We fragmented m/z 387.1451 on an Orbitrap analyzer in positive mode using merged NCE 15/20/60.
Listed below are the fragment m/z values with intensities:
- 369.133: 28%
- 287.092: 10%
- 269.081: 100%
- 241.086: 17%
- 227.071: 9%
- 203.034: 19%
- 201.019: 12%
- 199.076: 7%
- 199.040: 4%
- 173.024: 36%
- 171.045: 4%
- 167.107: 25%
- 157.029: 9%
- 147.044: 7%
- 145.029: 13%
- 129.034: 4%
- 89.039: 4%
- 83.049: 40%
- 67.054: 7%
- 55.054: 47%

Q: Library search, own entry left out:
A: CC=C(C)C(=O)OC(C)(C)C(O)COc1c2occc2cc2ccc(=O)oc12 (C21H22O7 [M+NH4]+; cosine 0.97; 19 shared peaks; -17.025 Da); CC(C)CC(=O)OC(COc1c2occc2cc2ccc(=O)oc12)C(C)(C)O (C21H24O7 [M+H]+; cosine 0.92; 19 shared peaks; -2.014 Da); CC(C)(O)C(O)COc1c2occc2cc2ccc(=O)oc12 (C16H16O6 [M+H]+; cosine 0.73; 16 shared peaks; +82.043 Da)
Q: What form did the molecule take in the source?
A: [M+H]+
Q: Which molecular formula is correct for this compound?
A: C21H22O7
Q: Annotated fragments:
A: 369.133 C21H21O6+; 269.081 C16H13O4+; 241.086 C15H13O3+; 203.034 C11H7O4+; 173.024 C10H5O3+; 167.107 C10H15O2+; 83.049 C5H7O+; 55.054 C4H7+
Q: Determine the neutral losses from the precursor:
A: H2O (water) to 369.133
Q: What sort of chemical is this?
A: Phenylpropanoids and polyketides > Coumarins and derivatives > Furanocoumarins
Q: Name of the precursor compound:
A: Tomasin
Q: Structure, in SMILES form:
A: CC=C(C)C(=O)OC(COc1c2occc2cc2ccc(=O)oc12)C(C)(C)O
